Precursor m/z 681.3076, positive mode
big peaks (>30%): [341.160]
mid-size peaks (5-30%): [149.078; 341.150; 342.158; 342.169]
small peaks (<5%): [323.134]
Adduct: [2M+H]+
Formula: C16H19F3N4O
Precursor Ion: C32H39F6N8O2+
Rdbe: 8
Instrument: Bruker timsTOF Pro 2
Collision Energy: 40 eV
Ccs: 247.2
